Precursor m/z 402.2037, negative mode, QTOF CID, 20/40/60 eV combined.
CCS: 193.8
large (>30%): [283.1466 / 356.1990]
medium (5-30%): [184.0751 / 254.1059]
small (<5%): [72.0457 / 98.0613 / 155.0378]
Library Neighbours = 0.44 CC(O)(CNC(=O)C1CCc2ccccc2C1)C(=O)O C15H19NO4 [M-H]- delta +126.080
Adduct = [M+HCOO]-
Neutral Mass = 357.2052
Formula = C20H27N3O3
Fragments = 356.1990 C20H26N3O3-; 283.1466 C17H19N2O2-; 184.0751 C12H10NO-
Name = 2-{1-[2-(1-ethyl-1H-indol-3-yl)acetyl]-3-hydroxypiperidin-3-yl}-N-methylacetamide
Smiles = CCn1cc(CC(=O)N2CCCC(O)(CC(=O)NC)C2)c2ccccc21
